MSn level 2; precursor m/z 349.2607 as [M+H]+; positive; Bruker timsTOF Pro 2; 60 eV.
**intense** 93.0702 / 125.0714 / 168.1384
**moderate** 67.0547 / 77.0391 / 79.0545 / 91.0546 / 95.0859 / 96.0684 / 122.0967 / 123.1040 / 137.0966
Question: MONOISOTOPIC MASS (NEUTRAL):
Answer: 348.2525
Question: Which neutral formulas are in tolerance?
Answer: C19H32N4O2 (+2.6 ppm), C19H40OS2 (+3.9 ppm), C18H36O6 (+6.4 ppm), C14H30F2N8 (-7.8 ppm), C24H32N2 (-9.0 ppm); 13 CHNOPSFCl formulas within 10 ppm
Question: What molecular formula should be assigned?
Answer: C19H32N4O2
Question: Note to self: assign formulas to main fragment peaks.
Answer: 168.1384 C10H18NO+, 125.0714 C6H9N2O+, 95.0859 C7H11+, 93.0702 C7H9+, 91.0546 C7H7+
Question: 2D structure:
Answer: C1CC2(CCCC2NCC2OCCN(C)C2c2ccnn2C)CCO1
